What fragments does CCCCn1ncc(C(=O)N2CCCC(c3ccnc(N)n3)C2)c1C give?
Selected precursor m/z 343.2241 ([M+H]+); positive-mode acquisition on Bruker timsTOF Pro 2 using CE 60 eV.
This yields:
82.029: 3 | 109.040: 100 | 165.103: 9
CCS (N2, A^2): 185.1
